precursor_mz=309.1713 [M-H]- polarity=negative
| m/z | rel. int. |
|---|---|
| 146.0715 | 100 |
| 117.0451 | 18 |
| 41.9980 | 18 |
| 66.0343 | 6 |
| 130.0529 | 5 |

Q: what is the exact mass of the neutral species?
310.1794
Candidate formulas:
C14H27FO6 (-1.9 ppm), C18H22N4O (-2.5 ppm), C15H31FOS2 (-4.7 ppm); 12 CHNOPSFCl formulas within 5 ppm
Q: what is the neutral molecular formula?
C18H22N4O
Identify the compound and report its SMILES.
CC(C)CC(C(=O)NCc1nc2ccccc2[nH]1)n1cccc1
Instrument:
Orbitrap ID-X
Which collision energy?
NCE 60%
